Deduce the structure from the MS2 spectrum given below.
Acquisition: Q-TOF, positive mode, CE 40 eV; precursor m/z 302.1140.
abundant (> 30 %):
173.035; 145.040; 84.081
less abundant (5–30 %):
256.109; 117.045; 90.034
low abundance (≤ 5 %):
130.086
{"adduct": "[M+H]+", "formula": "C15H15N3O4", "smiles": "O=C(O)C1CCCCN1C(=O)c1n[nH]c(=O)c2ccccc12"}
